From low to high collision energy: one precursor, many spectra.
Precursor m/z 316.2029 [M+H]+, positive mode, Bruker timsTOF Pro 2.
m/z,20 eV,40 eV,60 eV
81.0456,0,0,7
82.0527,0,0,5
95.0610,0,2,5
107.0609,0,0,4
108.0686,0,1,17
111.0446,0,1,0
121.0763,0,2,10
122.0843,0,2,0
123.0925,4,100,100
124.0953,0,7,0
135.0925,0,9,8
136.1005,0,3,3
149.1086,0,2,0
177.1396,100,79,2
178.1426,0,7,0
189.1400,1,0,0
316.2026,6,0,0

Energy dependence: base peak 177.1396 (C11H17N2+) at low CE -> 123.0925 (C7H11N2+) at high CE.
Interpreted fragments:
177.1396 C11H17N2+, 123.0925 C7H11N2+, 108.0686 C6H8N2+
Which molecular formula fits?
C18H25N3O2
Assigned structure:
C#CCOCCC(=O)N1CC(C)(C)C1c1nccn1CC1CC1
